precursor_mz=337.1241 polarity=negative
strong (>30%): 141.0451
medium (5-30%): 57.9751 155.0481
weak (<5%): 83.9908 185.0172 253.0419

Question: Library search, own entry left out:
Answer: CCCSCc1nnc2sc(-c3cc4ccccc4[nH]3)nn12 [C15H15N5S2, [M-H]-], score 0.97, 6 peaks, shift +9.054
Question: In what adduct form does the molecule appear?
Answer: [M-H]-
Question: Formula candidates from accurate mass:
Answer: C17H18N6S (0.0 ppm), C19H21F3S (-0.7 ppm), C13H20F6O3 (-0.8 ppm), C8H18F4N6O4 (-3.5 ppm), C10H21F3N2O7 (+3.8 ppm); 31 CHNOPSFCl formulas within 5 ppm
Question: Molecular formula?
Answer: C17H18N6S
Question: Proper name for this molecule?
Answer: 2-[3-(piperidin-1-ylmethyl)[1,2,4]triazolo[3,4-b][1,3,4]thiadiazol-6-yl]-1H-indole
Question: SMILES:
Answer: c1ccc2[nH]c(-c3nn4c(CN5CCCCC5)nnc4s3)cc2c1
Question: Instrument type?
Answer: Orbitrap ID-X
Question: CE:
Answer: NCE 60
